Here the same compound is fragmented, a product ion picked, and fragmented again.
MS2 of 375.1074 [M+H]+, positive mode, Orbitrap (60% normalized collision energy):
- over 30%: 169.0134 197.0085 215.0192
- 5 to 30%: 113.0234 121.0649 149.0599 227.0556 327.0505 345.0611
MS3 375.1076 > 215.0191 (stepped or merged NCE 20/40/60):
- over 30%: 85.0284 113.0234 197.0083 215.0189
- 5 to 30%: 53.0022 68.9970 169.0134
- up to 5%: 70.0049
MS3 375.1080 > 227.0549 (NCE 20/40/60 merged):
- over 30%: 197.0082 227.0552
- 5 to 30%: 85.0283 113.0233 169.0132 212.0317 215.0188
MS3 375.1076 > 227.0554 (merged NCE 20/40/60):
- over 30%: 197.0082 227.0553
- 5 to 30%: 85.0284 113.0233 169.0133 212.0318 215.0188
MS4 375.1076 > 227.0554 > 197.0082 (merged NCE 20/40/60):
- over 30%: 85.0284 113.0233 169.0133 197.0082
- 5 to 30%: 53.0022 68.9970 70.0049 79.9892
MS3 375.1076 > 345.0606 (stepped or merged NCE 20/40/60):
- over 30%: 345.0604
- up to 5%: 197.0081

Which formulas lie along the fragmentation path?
C19H19O8+ -(C2H6)-> C17H13O8+
Q: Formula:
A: C19H18O8
Q: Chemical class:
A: Flavonoids / O-methylated flavonoids
Q: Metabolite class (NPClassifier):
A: Shikimates and Phenylpropanoids > Flavonoids > Flavones
Q: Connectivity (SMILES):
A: COc1cccc(O)c1-c1cc(=O)c2c(O)c(OC)c(OC)c(OC)c2o1
Q: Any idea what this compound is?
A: Skullcapflavone II
